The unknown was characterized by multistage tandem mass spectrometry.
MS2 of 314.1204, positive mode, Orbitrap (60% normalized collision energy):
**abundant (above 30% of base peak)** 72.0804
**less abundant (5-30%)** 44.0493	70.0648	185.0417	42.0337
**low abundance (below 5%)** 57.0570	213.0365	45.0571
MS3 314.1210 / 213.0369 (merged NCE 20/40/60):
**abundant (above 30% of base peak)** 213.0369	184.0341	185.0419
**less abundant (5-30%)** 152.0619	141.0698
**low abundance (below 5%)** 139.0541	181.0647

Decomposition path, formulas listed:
C18H20NO2S+, minus C5H11NO gives C13H9OS+
Adduct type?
[M+H]+
What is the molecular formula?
C18H19NO2S
SMILES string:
CN(C)CCOc1ccc2c(c1)Sc1ccccc1CC2=O
